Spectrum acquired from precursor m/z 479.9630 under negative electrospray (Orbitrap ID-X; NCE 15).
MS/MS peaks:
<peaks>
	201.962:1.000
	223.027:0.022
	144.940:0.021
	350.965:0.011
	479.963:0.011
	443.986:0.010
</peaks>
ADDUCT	[M-H]-
FORMULA	C18H14BrCl2N5O2
SMILES	CNC(=O)c1cc(Cl)cc(C)c1NC(=O)c1cc(Br)nn1-c1ncccc1Cl
NAME	Chlorantraniliprole
